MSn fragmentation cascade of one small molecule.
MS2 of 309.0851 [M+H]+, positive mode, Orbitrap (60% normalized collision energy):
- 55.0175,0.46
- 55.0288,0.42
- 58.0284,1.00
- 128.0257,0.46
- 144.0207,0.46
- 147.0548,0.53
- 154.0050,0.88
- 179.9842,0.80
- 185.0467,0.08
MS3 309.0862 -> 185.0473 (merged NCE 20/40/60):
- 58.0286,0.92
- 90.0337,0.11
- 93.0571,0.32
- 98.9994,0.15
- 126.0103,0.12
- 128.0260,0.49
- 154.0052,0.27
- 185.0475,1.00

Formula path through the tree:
C12H14ClN6O2+ -(C4H4N4O)-> C8H10ClN2O+
formula: C12H13ClN6O2
smiles: Clc1ccc(NC(=O)CCn2cnnn2)cc1C(=O)NC
